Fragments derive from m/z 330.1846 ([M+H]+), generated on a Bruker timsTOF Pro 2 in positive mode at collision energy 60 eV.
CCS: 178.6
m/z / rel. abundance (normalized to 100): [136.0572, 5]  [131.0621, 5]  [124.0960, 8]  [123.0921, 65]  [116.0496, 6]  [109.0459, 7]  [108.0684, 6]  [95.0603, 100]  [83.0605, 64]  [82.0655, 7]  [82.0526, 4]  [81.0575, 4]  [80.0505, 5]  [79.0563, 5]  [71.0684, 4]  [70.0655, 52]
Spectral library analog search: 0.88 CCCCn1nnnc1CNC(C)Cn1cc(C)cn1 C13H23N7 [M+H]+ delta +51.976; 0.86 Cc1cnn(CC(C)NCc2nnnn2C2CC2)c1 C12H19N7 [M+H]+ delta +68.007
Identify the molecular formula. C16H20FN7
Annotate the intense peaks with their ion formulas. 123.0921 C7H11N2+, 109.0459 C7H6F+, 95.0603 C5H7N2+, 83.0605 C4H7N2+, 70.0655 C4H8N+
Structurally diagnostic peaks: 109.0459 = fluorobenzyl
Give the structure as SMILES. Cc1ccc(F)c(-n2nnnc2CNC(C)Cn2cc(C)cn2)c1
